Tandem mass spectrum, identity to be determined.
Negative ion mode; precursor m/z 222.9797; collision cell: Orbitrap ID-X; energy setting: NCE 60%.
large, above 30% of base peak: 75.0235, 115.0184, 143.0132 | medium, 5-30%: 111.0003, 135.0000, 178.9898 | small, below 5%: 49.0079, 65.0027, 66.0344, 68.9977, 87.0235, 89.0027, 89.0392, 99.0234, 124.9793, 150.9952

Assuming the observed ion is [M-H]-, M is 222.9797 + 1.0073 = 223.9870 Da.
9 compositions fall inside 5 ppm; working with C10H5ClO4 (-2.9 ppm; RDBE 8).
Going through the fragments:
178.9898 C9H4ClO2-, loss of carbon dioxide (CO2)
143.0132 C9H3O2-, loss of CHClO2
135.0000 C8H4Cl-, loss of C2O4
115.0184 C8H3O-, loss of C2HClO3
Which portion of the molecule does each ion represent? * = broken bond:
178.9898 *c1cc(=O)c2cc(Cl)ccc2o1
143.0132 *c1ccc2oc(*)cc(=O)c2c1
The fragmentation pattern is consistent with O=C(O)c1cc(=O)c2cc(Cl)ccc2o1, formula C10H5ClO4.
